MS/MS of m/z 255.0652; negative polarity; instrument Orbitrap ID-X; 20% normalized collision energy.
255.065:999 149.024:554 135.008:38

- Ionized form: [M-H]-
- Computed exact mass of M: 256.0736
- What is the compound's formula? C15H12O4
- Fragment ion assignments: 149.024 C8H5O3-; 135.008 C7H3O3-
- How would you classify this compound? Isoflavans
- Substructure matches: ketone; phenol; benzene ring
- Tentative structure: c1cc(C2COc3cc(O)ccc3C2=O)ccc1O
- Can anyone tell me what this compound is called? dihydrodaidzein
- Biological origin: Pericopsis mooniana, Glycyrrhiza uralensis
